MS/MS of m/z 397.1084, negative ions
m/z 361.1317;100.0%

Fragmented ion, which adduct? [M+Cl]-
Elemental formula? C17H19FN4O4
Key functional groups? amide, benzene ring, morpholine, aryl fluoride
Write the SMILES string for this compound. Cn1ncc(NC(=O)COc2ccc(F)cc2)c(N2CCOCC2)c1=O
Which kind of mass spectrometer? Orbitrap ID-X
Energy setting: NCE 20
